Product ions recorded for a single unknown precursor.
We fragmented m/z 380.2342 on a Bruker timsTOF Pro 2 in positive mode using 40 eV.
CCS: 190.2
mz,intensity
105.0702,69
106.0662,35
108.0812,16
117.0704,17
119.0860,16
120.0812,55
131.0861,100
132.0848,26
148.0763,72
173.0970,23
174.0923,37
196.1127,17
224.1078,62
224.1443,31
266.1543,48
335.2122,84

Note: [M+H]+ assumed; M = 380.2342 - 1.0073 = 379.2269 Da.
For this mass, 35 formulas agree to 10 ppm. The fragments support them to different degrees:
C20H30FN3O3 -0.5 ppm, 74%
C23H29N3O2 +2.5 ppm, 96%
C18H30ClN7 +4.8 ppm, 71%
C16H26FN9O +6.6 ppm, 88%
C19H25N9 +9.6 ppm, 66%
Fragment-based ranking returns C23H29N3O2; error = +2.5 ppm, RDBE = 11.
Explaining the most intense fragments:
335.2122 C22H27N2O+, loss of formamide (or NH3 + CO) (CH3NO)
266.1543 C18H20NO+, loss of C5H10N2O
224.1078 C15H14NO+, loss of C8H16N2O
148.0763 C9H10NO+, loss of C14H20N2O
131.0861 C10H11+, loss of C13H19N3O2
120.0812 C8H10N+, loss of C15H20N2O2
105.0702 C8H9+, loss of C15H21N3O2
Cleavage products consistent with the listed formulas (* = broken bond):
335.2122 *C1CCCN1Cc1cccc(NC(=O)CC(C)c2ccccc2C)c1
266.1543 *Cc1cccc(NC(=O)CC(C)c2ccccc2C)c1
148.0763 *CC(=O)Nc1cccc(C*)c1
131.0861 *CC(C)c1ccccc1C
We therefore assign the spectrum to Cc1ccccc1C(C)CC(=O)Nc1cccc(CN2CCCC2C(N)=O)c1, a compound of formula C23H29N3O2.
